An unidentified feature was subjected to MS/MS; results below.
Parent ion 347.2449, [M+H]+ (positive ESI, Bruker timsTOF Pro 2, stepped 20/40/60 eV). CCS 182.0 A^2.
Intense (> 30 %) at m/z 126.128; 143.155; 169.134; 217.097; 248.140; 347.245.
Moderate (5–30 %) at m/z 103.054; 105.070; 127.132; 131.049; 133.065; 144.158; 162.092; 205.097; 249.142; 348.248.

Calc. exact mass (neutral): 346.2369. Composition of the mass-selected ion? C19H31N4O2+. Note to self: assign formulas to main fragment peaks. 248.140 C13H18N3O2+; 217.097 C12H13N2O2+; 169.134 C9H17N2O+; 143.155 C8H19N2+; 126.128 C8H16N+. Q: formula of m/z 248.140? C13H18N3O2+. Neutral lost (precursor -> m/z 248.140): C6H13N. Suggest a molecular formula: C19H30N4O2. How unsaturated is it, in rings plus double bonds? 7. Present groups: amide; tertiary amine; urea; benzene ring; piperidine. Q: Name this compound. N-methyl-3-[2-({[2-(4-methylpiperidin-1-yl)ethyl]carbamoyl}amino)ethyl]benzamide. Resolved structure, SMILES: CNC(=O)c1cccc(CCNC(=O)NCCN2CCC(C)CC2)c1.
